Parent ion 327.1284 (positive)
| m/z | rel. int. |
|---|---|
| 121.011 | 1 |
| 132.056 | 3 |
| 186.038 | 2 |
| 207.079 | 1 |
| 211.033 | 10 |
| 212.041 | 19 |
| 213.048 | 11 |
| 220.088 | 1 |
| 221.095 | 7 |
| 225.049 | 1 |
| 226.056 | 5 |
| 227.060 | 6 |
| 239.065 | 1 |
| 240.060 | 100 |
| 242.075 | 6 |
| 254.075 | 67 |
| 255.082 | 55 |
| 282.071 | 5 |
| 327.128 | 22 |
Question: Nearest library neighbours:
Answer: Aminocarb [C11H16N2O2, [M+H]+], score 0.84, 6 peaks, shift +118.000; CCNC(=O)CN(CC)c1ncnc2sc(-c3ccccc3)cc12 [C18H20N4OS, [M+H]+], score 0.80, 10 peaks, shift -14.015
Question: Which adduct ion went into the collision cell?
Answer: [M+H]+
Question: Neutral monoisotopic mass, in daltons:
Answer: 326.1201
Question: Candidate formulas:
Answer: C12H21F2N2O4P (+1.3 ppm), C17H18N4OS (+3.0 ppm), C12H18F4N4S (+7.0 ppm), C16H22O5S (+7.1 ppm), C16H17F3N2O2 (-9.5 ppm); 54 CHNOPSFCl formulas within 10 ppm
Question: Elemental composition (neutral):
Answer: C17H18N4OS
Question: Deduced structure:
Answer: CN(C)C(=O)CN(C)c1ncnc2sc(-c3ccccc3)cc12
Question: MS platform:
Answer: Bruker timsTOF Pro 2
Question: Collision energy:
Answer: 40 eV
Question: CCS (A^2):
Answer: 179.1
